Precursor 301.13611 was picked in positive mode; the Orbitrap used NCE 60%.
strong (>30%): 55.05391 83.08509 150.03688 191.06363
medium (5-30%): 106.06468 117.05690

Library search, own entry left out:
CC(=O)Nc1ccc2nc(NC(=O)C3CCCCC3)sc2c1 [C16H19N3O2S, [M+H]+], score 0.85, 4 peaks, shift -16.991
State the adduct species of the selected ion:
[M+H]+
Which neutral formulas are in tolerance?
C17H20N2OS (-2.7 ppm), C9H22ClFN6S (-3.6 ppm), C8H19F2N6O2P (+4.4 ppm), C12H23F2O4P (-4.6 ppm); 19 CHNOPSFCl formulas within 5 ppm
Formula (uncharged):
C17H20N2OS
Structure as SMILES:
Cc1nc(-c2cccc(NC(=O)C3CCCCC3)c2)cs1
